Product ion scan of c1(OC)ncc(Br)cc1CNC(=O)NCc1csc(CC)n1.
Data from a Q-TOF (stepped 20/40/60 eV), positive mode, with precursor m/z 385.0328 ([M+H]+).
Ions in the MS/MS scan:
70.995 / 15
91.042 / 2
126.038 / 100
143.064 / 44
169.044 / 16
169.960 / 7
199.971 / 5
385.033 / 2
CCS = 179.3
